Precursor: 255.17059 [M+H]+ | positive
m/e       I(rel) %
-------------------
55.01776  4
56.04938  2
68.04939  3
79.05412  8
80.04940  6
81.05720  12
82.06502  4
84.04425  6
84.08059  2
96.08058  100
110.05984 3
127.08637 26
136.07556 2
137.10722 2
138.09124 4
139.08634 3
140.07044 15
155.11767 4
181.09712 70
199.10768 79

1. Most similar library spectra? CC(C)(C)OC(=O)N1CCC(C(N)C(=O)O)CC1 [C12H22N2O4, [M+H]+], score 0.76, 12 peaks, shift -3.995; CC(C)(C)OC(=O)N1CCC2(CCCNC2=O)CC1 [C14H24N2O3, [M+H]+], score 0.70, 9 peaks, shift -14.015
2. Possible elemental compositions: C13H22N2O3 (+1.1 ppm), C11H24F2N2S (+1.9 ppm), C10H23FN2O4 (-3.4 ppm), C8H23ClN6O (+4.4 ppm)
3. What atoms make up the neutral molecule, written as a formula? C13H22N2O3
4. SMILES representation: CC(C)(C)OC(=O)N1CCCC2(CCC(=O)N2)C1
5. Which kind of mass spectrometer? Orbitrap ID-X, MSn scans merged into one pseudo-MS2
6. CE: merged NCE 15/20/40/60
